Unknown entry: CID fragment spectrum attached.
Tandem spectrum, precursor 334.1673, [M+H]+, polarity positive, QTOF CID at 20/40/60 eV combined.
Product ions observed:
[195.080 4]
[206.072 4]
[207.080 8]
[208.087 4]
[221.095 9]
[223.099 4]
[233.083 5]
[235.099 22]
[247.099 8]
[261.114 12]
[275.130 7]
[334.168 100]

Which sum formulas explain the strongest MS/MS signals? 275.130 C17H15N4+, 261.114 C16H13N4+, 247.099 C15H11N4+, 235.099 C14H11N4+, 233.083 C14H9N4+. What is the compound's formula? C19H19N5O. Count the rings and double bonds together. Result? 13. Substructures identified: amide, aniline nitrogen, nitrile, benzene ring, pyridine, pyrrolidine, imidazole. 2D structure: CNC(=O)C1CCCN1c1cc(C)c(C#N)c2nc3ccccc3n12.
